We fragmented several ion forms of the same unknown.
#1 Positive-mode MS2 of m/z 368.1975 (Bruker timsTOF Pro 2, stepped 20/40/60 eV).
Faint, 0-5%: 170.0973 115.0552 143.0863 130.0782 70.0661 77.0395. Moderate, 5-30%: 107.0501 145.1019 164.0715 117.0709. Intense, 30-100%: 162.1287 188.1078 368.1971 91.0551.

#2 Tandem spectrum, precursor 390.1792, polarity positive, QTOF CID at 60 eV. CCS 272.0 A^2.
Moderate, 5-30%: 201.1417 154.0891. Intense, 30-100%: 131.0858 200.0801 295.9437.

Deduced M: 367.1902 from 368.1975 as [M+H]+, 367.1900 from 390.1792 as [M+Na]+.
FORMULA: C21H25N3O3
FRAGMENTS: from the [M+Na]+ precursor, 200.0801 C9H11N3NaO+; 131.0858 C10H11+
SMILES: NC(=O)COc1cccc(CNC(=O)N2CCCC2Cc2ccccc2)c1
